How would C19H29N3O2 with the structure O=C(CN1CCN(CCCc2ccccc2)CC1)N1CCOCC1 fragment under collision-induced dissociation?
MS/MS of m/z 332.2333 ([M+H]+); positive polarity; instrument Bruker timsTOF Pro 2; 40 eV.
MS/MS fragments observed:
* (70.065,0.38) "C4H8N+"
* (91.054,0.08) "C7H7+"
* (98.084,0.13) "C5H10N2+"
* (112.100,0.02) "C6H12N2+"
* (113.108,0.09) "C6H13N2+"
* (162.128,0.03) "C11H16N+"
* (174.128,0.08) "C12H16N+"
* (202.147,0.03) "C13H18N2+"
* (217.170,1.00) "C14H21N2+"
* (332.233,0.03) "C19H30N3O2+"
Collision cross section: 182.3
